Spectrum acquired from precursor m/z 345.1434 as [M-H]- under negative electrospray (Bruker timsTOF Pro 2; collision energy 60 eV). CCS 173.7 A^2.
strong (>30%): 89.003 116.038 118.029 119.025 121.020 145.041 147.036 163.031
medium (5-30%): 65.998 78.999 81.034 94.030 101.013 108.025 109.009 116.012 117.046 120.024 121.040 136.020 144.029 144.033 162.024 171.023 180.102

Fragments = 163.031 C8H4FN2O-; 145.041 C8H5N2O-; 121.040 C6H5N2O-; 119.025 C6H3N2O-; 118.029 C7H4NO-; 117.046 C7H5N2-; 116.038 C7H4N2-; 89.003 C6HO-
Formula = C16H21F3N2O3
Smiles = CCC1OCCCC1C(=O)NCc1ccncc1OCC(F)(F)F
